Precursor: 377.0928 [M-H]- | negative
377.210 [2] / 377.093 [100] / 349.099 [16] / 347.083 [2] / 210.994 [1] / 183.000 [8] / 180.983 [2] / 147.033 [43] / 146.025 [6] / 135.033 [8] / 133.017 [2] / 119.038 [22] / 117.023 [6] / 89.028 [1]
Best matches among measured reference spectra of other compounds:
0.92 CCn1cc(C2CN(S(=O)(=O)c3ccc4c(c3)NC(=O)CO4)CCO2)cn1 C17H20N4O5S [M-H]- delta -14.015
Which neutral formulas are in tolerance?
C16H18N4O5S (+0.8 ppm), C12H24ClFN2O6S (-7.1 ppm), C13H19F5N2O3S (-9.5 ppm); 153 CHNOPSFCl formulas within 10 ppm
Formula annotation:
C16H18N4O5S
Molecular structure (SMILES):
Cn1cc(C2CN(S(=O)(=O)c3ccc4c(c3)NC(=O)CO4)CCO2)cn1
Instrument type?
Bruker timsTOF Pro 2
CE:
20/40/60 eV combined
CCS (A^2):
179.6
